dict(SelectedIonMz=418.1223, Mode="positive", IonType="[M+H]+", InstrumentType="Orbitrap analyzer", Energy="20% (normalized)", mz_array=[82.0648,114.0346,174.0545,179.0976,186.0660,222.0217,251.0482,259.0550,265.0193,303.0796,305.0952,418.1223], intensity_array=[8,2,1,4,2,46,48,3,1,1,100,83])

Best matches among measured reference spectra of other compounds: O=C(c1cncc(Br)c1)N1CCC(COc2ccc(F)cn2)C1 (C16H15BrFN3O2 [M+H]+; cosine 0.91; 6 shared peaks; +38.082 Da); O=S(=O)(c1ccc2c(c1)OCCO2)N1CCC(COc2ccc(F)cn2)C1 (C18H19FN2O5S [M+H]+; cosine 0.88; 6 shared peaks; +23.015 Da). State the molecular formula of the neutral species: C20H20FN3O4S. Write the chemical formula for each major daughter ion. 305.0952 C15H17N2O3S+; 251.0482 C11H11N2O3S+; 222.0217 C10H8NO3S+; 179.0976 C10H12FN2+; 82.0648 C5H8N+. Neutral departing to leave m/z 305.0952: C5H4FNO. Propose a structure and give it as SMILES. Cc1nc(-c2ccc(S(=O)(=O)N3CCC(COc4ccc(F)cn4)C3)cc2)co1.
